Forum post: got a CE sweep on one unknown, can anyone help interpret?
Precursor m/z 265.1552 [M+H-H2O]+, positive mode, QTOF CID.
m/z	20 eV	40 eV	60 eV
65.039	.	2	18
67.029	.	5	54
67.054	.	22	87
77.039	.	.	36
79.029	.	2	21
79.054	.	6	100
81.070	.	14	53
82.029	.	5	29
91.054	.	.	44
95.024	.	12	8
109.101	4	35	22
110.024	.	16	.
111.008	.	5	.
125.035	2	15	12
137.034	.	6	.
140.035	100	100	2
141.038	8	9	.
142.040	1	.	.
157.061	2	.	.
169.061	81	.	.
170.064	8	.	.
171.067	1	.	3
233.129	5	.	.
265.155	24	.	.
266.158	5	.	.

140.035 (C6H6NO3+) is most intense at low collision energy but is overtaken by 79.054 (C6H7+) at high collision energy.
FORMULA	C14H22N2O4
SMILES	COCc1nocc1C(=O)NCC1(O)CCCC1(C)C
